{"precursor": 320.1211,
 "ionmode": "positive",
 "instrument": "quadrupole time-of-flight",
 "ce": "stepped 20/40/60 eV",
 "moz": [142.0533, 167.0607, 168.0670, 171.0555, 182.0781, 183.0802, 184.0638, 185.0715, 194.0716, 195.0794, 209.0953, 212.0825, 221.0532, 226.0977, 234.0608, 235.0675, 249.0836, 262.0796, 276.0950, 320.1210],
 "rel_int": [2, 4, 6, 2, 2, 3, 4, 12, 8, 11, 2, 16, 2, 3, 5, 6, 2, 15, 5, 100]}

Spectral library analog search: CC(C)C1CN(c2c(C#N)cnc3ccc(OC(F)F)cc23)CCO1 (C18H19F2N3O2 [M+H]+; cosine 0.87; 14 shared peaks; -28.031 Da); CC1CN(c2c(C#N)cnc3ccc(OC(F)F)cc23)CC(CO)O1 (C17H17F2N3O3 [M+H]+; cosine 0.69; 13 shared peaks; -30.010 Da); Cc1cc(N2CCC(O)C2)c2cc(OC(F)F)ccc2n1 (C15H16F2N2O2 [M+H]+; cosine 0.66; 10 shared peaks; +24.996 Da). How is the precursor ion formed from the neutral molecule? [M+H]+. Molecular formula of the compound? C16H15F2N3O2. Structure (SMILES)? CC1CN(c2c(C#N)cnc3ccc(OC(F)F)cc23)CCO1. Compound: 6-(difluoromethoxy)-4-(2-methylmorpholin-4-yl)quinoline-3-carbonitrile.
